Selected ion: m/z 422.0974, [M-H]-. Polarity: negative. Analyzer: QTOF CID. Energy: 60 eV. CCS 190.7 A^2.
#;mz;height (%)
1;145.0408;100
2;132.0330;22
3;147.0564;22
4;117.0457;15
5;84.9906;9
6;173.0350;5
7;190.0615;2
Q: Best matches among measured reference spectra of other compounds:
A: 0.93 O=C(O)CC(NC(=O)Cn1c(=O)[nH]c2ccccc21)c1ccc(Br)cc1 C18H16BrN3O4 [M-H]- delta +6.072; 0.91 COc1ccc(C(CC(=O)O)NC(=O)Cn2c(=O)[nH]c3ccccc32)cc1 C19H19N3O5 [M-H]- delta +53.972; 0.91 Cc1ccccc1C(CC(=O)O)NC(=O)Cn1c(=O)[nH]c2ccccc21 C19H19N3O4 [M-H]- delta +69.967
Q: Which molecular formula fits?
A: C19H16F3N3O5
Q: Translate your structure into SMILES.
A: n1(CC(=O)NC(CC(=O)O)c2ccc(OC(F)(F)F)cc2)c(=O)[nH]c2ccccc21
Q: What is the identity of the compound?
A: 3-[2-(2-oxo-2,3-dihydro-1H-1,3-benzodiazol-1-yl)acetamido]-3-[4-(trifluoromethoxy)phenyl]propanoic acid
